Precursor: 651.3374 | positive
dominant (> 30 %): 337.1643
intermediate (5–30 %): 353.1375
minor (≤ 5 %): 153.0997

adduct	[2M+Na]+
formula	C17H22N4O2
fragments	337.1643 C17H22N4NaO2+; 153.0997 C6H14N2NaO+
smiles	CN1CCOC(CNC(=O)NCc2ccc3ncccc3c2)C1
instrument	Bruker timsTOF Pro 2
collision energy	20/40/60 eV combined
ccs	243.5
